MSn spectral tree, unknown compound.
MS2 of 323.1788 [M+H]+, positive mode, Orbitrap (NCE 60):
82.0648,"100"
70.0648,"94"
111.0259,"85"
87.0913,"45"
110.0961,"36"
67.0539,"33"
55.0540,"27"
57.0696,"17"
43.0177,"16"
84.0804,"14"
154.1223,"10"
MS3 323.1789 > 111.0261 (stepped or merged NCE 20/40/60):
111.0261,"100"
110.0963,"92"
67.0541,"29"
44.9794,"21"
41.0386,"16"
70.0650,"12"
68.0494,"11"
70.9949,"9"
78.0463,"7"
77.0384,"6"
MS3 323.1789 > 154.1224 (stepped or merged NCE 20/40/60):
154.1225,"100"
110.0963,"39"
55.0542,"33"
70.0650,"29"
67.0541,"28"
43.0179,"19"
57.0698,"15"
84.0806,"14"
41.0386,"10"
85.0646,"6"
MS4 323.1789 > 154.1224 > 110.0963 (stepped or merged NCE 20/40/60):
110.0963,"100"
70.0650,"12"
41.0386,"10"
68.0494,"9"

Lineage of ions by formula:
C17H27N2O2S+ -(C11H20N2O2)-> C6H7S+
C17H27N2O2S+ -(C8H11NOS)-> C9H16NO+ -(C2H4O)-> C7H12N+
{"formula": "C17H26N2O2S", "name": "3-(3-Methylthiophen-2-yl)-N-[1-(oxan-4-yl)pyrrolidin-3-yl]propanamide", "smiles": "Cc1ccsc1CCC(=O)NC1CCN(C2CCOCC2)C1"}
